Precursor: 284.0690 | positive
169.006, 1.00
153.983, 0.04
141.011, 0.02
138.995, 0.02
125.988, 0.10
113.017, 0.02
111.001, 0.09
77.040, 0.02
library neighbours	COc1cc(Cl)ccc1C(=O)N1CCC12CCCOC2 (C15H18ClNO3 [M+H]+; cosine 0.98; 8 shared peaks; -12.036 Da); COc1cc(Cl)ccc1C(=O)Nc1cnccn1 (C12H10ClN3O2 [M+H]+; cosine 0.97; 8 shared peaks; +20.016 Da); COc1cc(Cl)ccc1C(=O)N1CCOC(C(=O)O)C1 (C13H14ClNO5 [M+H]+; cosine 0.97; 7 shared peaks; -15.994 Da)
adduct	[M+H]+
candidate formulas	C13H14ClNO4 (+2.1 ppm), C11H10FN3O5 (+4.5 ppm), C14H9N3O4 (+8.5 ppm), C10H18ClNO4S (-9.8 ppm); 39 CHNOPSFCl formulas within 10 ppm
formula	C13H14ClNO4
fragments	169.006 C8H6ClO2+; 153.983 C7H3ClO2+; 125.988 C6H3ClO+; 111.001 C6H4Cl+
diagnostic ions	77.040 = phenyl
groups	carboxylic acid, amide, methoxy, benzene ring, aryl chloride
smiles	O=C(O)C1CC(NC(=O)c2ccc(Cl)cc2OC)C1
instrument	Bruker timsTOF Pro 2
collision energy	40 eV
